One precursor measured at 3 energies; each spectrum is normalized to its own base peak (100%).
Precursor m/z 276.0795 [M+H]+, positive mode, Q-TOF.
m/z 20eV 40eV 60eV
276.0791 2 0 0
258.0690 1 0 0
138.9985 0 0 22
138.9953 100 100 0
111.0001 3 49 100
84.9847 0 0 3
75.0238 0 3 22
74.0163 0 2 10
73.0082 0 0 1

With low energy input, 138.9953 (C7H4ClO+) is the prominent product ion; with high energy input, 111.0001 (C6H4Cl+) is.
Assigned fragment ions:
138.9953 C7H4ClO+, 111.0001 C6H4Cl+, 75.0238 C6H3+
Deduce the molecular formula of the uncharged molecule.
C15H14ClNO2
Connectivity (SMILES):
CCOc1ccccc1NC(=O)c1ccccc1Cl
Record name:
2-chloro-N-(2-ethoxyphenyl)benzamide
